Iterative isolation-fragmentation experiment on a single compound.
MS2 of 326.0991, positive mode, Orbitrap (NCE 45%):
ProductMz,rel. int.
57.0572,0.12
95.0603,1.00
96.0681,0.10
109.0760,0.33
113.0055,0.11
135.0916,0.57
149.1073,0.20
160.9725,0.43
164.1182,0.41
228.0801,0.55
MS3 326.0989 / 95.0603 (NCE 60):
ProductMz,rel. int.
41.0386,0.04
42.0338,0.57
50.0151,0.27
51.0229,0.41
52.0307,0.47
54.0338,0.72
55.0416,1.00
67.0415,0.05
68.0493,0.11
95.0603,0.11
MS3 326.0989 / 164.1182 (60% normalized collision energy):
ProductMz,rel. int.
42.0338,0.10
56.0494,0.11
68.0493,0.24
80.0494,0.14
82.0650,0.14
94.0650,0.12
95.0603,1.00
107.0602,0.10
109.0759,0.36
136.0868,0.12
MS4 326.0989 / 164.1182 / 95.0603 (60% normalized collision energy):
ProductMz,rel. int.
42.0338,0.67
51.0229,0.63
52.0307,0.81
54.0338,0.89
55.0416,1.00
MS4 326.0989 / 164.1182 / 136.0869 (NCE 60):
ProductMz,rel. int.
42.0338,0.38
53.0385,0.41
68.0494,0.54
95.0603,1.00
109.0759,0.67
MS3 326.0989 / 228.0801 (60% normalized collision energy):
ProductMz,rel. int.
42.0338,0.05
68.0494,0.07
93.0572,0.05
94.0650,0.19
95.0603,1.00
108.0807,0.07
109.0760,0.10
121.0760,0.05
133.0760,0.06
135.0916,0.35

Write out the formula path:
C14H20N3O2S2+, minus C9H13NO2S2 gives C5H7N2+
C14H20N3O2S2+, minus C5H6O2S2 gives C9H14N3+, minus C4H7N gives C5H7N2+
C14H20N3O2S2+, minus C5H6O2S2 gives C9H14N3+, minus C2H4 gives C7H10N3+
C14H20N3O2S2+, minus C5H6S gives C9H14N3O2S+
{"adduct": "[M+H]+", "formula": "C14H19N3O2S2", "smiles": "Cc1ccc(S(=O)(=O)N2CCCC(c3ccn(C)n3)C2)s1"}
